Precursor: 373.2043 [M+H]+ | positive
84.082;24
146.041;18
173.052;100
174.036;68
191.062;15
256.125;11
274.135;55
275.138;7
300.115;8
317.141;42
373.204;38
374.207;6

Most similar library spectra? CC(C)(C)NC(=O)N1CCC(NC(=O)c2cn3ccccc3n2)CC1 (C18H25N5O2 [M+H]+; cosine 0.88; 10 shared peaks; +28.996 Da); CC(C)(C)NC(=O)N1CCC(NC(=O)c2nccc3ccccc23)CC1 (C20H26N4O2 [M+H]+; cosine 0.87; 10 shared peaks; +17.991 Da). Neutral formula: C20H25FN4O2. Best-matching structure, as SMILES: CC(C)(C)NC(=O)N1CCC(NC(=O)c2cc(F)cc3cccnc23)CC1. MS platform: Bruker timsTOF Pro 2. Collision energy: stepped 20/40/60 eV. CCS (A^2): 187.2.
